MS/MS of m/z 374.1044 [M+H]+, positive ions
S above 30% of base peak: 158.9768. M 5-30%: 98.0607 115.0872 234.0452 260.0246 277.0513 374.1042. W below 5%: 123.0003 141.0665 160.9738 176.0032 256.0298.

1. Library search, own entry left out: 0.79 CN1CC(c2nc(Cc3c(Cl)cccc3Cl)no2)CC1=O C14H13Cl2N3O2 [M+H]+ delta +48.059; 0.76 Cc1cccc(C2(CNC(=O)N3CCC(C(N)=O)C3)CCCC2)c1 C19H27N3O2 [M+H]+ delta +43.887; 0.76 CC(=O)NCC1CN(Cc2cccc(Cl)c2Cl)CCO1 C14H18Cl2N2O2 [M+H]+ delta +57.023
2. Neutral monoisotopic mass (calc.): 373.0960
3. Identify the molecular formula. C16H21Cl2N3O3
4. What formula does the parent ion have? C16H22Cl2N3O3+
5. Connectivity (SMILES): CN1CC(NC(=O)N(CCCO)Cc2ccc(Cl)c(Cl)c2)CC1=O
6. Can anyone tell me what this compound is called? 1-[(3,4-dichlorophenyl)methyl]-1-(3-hydroxypropyl)-3-(1-methyl-5-oxopyrrolidin-3-yl)urea
7. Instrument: Bruker timsTOF Pro 2
8. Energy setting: 20/40/60 eV combined
9. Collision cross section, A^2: 185.1
